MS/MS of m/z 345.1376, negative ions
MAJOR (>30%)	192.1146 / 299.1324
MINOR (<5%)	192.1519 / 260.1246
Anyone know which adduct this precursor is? [M+HCOO]-. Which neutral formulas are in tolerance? C13H18F2N4O2 (-1.3 ppm), C19H16N4 (+6.3 ppm), C11H23F2N2O3P (-6.8 ppm); 33 CHNOPSFCl formulas within 10 ppm. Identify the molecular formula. C13H18F2N4O2. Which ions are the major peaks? 299.1324 C13H17F2N4O2-; 192.1146 C10H14N3O-. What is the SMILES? COc1ccnc(N2CCN(C(=O)NCC(F)F)CC2)c1. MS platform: Bruker timsTOF Pro 2. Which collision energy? 20 eV. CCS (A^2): 178.3.
